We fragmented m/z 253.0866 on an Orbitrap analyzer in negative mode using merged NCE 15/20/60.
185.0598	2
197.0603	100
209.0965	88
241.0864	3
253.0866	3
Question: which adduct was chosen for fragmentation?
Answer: [M-H]-
Question: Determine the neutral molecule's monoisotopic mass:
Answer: 254.0943
Question: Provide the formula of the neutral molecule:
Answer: C16H14O3
Question: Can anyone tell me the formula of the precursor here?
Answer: C16H13O3-
Question: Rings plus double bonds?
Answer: 10
Question: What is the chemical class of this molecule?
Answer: Benzenoids > Benzene and substituted derivatives > Benzophenones
Question: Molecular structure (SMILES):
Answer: C(=O)(O)C(C)c1cccc(C(=O)c2ccccc2)c1
